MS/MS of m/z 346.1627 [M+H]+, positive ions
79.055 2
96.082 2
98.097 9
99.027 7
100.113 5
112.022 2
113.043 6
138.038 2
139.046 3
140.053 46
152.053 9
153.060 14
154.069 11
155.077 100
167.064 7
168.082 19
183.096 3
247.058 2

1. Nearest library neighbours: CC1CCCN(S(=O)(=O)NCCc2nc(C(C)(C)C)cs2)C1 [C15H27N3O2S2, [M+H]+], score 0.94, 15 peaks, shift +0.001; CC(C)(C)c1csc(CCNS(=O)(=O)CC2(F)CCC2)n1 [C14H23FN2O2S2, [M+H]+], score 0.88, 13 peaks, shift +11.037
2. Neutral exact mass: 345.1545
3. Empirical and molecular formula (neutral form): C15H27N3O2S2
4. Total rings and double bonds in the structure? 4
5. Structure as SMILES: CC1CCCCN1S(=O)(=O)NCCc1nc(C(C)(C)C)cs1
6. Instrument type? Bruker timsTOF Pro 2
7. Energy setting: 60 eV
8. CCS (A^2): 180.0
